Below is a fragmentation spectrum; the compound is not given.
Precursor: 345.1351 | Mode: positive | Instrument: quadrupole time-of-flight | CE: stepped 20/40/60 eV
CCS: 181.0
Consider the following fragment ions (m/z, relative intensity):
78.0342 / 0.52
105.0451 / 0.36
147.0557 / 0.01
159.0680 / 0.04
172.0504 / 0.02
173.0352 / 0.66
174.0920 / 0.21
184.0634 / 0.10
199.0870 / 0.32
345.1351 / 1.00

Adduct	[M+H]+
Formula	C20H16N4O2
Smiles	CCc1cc(NC(=O)c2cnc3ccccn3c2=O)c2ccccc2n1
